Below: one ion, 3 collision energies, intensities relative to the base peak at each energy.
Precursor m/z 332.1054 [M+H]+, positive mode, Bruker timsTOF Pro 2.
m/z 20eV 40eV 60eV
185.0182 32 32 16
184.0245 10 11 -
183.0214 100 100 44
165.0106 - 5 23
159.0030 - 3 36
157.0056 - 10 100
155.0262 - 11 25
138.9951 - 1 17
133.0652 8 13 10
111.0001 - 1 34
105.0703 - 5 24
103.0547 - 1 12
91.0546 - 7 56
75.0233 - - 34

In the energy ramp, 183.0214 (C9H8ClO2+) starts as the base peak and 157.0056 (C7H6ClO2+) ends as it.
- Chemical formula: C18H18ClNO3
- Output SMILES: OC1Cc2ccccc2C1NCc1cc(Cl)c2c(c1)OCCO2
